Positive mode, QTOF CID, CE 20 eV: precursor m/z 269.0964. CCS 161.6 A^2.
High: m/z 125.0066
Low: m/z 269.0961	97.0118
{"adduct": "[M+H]+", "candidate_formulas": "C12H13F5O (+1.7 ppm), C12H16N2O3S (+3.6 ppm), C13H9FN6 (+6.9 ppm); 29 CHNOPSFCl formulas within 10 ppm", "formula": "C12H16N2O3S", "smiles": "Cc1cscc1C(=O)N1CCN(C(=O)CO)CC1"}
